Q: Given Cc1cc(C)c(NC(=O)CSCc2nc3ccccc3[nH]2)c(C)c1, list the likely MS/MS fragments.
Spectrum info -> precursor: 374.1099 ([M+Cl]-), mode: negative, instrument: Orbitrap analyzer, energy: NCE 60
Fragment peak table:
FAINT [below 5%]: 131.061 [C8H7N2-], 134.097 [C9H12N-], 143.061, 207.071
MODERATE [5-30%]: 72.975 [C2HOS-], 208.079 [C11H14NOS-]
INTENSE [above 30% of base peak]: 161.017
